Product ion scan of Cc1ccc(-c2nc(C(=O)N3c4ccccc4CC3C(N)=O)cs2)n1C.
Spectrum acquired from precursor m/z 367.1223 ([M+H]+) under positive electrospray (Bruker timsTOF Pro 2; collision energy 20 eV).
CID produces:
322.1011	999	C18H16N3OS+
205.0437	755	C10H9N2OS+
367.1224	290	C19H19N4O2S+
350.0954	139	C19H16N3O2S+
324.1002	81
223.0540	58
207.0409	44
133.0767	21	C8H9N2+
CCS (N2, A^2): 184.8
